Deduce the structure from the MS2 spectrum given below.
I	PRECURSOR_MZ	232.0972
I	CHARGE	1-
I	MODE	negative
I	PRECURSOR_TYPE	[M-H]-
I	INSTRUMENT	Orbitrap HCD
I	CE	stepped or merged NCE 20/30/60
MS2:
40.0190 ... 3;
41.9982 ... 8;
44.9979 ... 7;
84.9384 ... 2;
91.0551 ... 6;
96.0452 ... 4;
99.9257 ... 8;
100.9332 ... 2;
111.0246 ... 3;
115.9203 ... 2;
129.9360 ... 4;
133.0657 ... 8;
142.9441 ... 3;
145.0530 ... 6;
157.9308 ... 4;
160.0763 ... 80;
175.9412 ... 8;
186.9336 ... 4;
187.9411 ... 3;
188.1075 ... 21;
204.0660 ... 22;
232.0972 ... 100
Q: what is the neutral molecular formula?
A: C13H15NO3
Q: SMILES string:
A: C1(NC(=O)c2cccc(C)c2)(C(=O)O)CCC1
